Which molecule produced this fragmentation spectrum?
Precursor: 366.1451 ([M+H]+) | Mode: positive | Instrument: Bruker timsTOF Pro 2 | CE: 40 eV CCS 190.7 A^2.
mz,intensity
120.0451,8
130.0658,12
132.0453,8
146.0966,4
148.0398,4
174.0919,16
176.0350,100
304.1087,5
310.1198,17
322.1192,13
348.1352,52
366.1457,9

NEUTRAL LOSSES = H2O (water) to 348.1352
FORMULA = C20H19N3O4
SMILES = Cn1c(=O)oc2c(C(=O)Nc3cccc(N4CCCCC4=O)c3)cccc21
